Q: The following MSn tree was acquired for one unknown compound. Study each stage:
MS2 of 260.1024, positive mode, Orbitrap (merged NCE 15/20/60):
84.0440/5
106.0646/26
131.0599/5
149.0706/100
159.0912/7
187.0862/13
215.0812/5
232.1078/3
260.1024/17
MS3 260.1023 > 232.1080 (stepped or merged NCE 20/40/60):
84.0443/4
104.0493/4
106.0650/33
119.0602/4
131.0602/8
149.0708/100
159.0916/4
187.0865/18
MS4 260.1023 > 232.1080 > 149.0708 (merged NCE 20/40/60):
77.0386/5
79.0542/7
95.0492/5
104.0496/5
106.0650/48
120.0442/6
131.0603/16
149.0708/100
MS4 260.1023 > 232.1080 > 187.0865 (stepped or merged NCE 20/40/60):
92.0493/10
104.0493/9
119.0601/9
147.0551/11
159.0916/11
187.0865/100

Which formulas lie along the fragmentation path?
C13H14N3O3+ -(CO)-> C12H14N3O2+ -(C4H5NO)-> C8H9N2O+
C13H14N3O3+ -(CO)-> C12H14N3O2+ -(CH3NO)-> C11H11N2O+
adduct	[M+H]+
formula	C13H13N3O3
class	Isoindolines
smiles	Nc1cccc2c1CN(C1CCC(=O)NC1=O)C2=O
name	Lenalidomide
